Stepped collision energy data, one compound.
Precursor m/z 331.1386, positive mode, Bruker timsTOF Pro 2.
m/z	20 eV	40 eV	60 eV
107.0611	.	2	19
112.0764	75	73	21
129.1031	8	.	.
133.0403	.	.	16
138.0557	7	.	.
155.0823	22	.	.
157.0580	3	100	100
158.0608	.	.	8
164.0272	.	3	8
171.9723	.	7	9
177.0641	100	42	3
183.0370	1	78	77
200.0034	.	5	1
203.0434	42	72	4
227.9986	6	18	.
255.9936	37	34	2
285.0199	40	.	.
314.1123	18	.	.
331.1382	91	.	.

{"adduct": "[M+H]+", "formula": "C14H17F3N4O2", "name": "2-[3-({[5-methyl-6-(trifluoromethyl)pyridin-3-yl]carbamoyl}amino)cyclobutyl]acetamide", "smiles": "Cc1cc(NC(=O)NC2CC(CC(N)=O)C2)cnc1C(F)(F)F"}
